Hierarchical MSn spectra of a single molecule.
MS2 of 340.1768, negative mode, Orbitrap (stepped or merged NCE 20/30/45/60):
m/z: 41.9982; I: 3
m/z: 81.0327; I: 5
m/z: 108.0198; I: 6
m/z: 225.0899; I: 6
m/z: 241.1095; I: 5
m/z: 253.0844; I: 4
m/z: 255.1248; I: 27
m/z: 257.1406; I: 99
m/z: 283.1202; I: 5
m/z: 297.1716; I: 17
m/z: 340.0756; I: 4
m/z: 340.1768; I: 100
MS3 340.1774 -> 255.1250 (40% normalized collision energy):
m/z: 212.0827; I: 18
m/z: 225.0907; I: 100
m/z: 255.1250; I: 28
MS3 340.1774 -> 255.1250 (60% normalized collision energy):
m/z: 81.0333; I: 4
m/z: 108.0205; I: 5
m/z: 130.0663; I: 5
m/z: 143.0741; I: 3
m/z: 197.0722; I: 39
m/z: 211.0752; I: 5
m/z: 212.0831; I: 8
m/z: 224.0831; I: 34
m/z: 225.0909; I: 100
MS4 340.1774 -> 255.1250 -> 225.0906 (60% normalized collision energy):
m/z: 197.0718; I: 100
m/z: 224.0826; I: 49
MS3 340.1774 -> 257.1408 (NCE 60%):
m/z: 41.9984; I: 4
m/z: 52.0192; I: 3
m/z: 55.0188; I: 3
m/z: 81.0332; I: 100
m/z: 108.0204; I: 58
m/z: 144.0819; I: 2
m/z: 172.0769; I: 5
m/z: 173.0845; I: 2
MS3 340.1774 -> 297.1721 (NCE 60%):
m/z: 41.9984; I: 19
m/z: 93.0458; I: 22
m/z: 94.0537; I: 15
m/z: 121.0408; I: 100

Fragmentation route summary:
C18H22N5O2- -(C4H7NO)-> C14H15N4O- -(CH4N)-> C13H11N3O-
C18H22N5O2- -(C4H5NO)-> C14H17N4O-
C18H22N5O2- -(CHNO)-> C17H21N4O-
1. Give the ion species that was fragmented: [M-H]-
2. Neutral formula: C18H23N5O2
3. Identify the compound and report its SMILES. CNCc1c(C)cc(C(=O)Nc2cn[nH]c2C(=O)NC2CC2)cc1C
